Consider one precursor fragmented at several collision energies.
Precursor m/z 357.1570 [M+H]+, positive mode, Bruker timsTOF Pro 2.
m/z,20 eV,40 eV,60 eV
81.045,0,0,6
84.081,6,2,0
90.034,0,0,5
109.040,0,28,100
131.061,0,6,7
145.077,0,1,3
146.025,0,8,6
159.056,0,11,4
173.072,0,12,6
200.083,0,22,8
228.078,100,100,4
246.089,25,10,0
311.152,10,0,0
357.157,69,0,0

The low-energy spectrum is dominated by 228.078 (C12H10N3O2+), the high-energy spectrum by 109.040 (C5H5N2O+).
- For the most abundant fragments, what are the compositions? 311.152 C17H19N4O2+; 228.078 C12H10N3O2+; 200.083 C11H10N3O+; 173.072 C10H9N2O+; 159.056 C9H7N2O+; 109.040 C5H5N2O+
- Elemental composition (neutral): C18H20N4O4
- Structural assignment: Cn1cncc1C(=O)Nc1cccc(C(=O)N2CCCCC2C(=O)O)c1
